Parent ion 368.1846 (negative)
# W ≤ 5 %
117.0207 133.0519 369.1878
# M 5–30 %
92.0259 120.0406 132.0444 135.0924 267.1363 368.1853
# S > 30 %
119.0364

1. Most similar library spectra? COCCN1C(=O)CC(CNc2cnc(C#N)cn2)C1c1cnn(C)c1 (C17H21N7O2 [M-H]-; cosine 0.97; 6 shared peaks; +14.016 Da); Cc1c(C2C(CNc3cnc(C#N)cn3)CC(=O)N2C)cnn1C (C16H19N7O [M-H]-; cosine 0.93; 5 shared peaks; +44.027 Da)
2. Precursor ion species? [M-H]-
3. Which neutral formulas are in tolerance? C18H23N7O2 (+1.5 ppm), C14H28FN3O7 (+2.0 ppm), C17H36ClNOS2 (-2.2 ppm), C17H27F4NO3 (-2.2 ppm), C19H28FNO5 (-8.9 ppm); 49 CHNOPSFCl formulas within 10 ppm
4. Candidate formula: C18H23N7O2
5. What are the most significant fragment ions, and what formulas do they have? 267.1363 C14H15N6-; 135.0924 C8H11N2-; 133.0519 C6H5N4-; 119.0364 C5H3N4-; 92.0259 C4H2N3-
6. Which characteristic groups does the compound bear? lactam; methoxy; nitrile; pyrazole
7. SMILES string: N1(CCOC)C(=O)CC(CNc2cnc(C#N)cn2)C1c1cnn(C)c1C
8. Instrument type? Bruker timsTOF Pro 2
9. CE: 40 eV
10. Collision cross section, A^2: 190.8
